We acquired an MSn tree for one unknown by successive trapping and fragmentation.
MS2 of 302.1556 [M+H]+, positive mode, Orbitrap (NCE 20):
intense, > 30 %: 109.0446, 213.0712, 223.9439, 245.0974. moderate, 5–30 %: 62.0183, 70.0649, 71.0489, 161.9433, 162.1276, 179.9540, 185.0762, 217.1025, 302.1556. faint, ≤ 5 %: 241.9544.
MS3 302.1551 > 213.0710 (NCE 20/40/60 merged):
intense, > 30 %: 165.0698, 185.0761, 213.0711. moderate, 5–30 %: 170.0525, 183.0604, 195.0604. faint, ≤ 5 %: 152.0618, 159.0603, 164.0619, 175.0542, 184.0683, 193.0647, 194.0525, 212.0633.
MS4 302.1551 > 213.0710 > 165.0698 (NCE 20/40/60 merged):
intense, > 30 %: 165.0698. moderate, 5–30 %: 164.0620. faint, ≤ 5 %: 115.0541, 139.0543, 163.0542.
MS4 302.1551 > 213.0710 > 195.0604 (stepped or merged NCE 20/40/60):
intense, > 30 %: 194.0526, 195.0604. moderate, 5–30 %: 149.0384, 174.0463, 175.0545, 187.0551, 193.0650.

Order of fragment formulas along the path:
C18H21FNO2+ -(C4H11NO)-> C14H10FO+ -(CHFO)-> C13H9+
C18H21FNO2+ -(C4H11NO)-> C14H10FO+ -(H2O)-> C14H8F+
FORMULA: C18H20FNO2
SMILES: Fc1ccccc1COc1c(CNC2CC2)cccc1OC
